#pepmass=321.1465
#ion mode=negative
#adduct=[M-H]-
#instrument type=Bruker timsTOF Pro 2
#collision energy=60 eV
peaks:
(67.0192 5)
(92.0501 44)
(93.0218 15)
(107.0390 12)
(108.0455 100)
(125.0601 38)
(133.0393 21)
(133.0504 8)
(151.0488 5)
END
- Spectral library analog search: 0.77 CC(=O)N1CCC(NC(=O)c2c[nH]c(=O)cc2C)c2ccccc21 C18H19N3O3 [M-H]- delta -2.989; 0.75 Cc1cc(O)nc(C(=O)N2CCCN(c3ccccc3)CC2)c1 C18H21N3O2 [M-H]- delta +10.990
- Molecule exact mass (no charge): 322.1529
- Proposed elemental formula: C16H22N2O5
- What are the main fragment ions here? 133.0393 C7H5N2O-, 125.0601 C7H9O2-, 108.0455 C6H6NO-, 107.0390 C6H5NO-, 93.0218 C5H3NO-, 92.0501 C6H6N-, 67.0192 C4H3O-
- Suggested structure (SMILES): COc1cc(C)cnc1C(=O)NCC(C(=O)O)C1CCOCC1
- Molecule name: 3-[(3-methoxy-5-methylpyridin-2-yl)formamido]-2-(oxan-4-yl)propanoic acid
